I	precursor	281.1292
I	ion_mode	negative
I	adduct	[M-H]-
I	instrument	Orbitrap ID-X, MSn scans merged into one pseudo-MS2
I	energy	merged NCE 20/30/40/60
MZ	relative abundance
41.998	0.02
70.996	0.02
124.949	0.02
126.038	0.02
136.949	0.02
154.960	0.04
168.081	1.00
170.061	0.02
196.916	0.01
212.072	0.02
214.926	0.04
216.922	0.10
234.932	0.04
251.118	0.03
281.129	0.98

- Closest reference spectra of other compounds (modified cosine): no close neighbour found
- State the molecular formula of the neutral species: C17H18N2O2
- What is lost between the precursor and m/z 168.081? C5H7NO2
- Report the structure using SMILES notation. Cc1cccc(-c2cncc(C(=O)NC3CCOC3)c2)c1
